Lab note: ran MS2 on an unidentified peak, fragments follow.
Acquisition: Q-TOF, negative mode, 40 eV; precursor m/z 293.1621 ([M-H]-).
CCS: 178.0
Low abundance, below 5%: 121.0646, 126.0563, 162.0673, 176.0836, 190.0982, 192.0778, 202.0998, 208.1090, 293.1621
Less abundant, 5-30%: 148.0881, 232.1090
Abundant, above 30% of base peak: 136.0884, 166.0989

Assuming [M-H]-, subtracting the adduct gives 293.1621 + 1.0073 = 294.1694 Da for the neutral.
Formula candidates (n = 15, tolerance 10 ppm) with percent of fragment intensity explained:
C14H22N4O3 +0.6 ppm, 100%
C8H23N8O2P +4.1 ppm, 93%
C12H27N2O4P -5.0 ppm, 99%
C13H27ClN2O3 -5.6 ppm, 98%
C10H18N10O +9.8 ppm, 99%
Evidence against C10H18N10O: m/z 202.0998 is matched only by C11H12N3O- from C14H22N4O3.
Since C14H22N4O3 explains more fragment intensity than any rival, it was chosen (+0.6 ppm, RDBE 6).
The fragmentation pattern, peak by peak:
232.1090 C12H14N3O2-, loss of C2H7NO
208.1090 C10H14N3O2-, loss of C4H7NO
192.0778 C9H10N3O2-, loss of C5H11NO
166.0989 C8H12N3O-, loss of C6H9NO2
162.0673 C8H8N3O-, loss of C6H13NO2
148.0881 C8H10N3-, loss of C6H11NO3
136.0884 C7H10N3-, loss of C7H11NO3
Product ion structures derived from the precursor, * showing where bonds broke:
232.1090 *CC(*)CC(=O)Nc1cc(C2CCOCC2)[nH]n1
208.1090 *CC(=O)Nc1cc(C2CCOCC2)[nH]n1
192.0778 *C(=O)Nc1cc(C2CCOCC2)[nH]n1
166.0989 *Nc1cc(C2CCOCC2)[nH]n1
Our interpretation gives 2-(morpholin-3-yl)-N-[5-(oxan-4-yl)-1H-pyrazol-3-yl]acetamide (C14H22N4O3): O=C(CC1COCCN1)Nc1cc(C2CCOCC2)[nH]n1
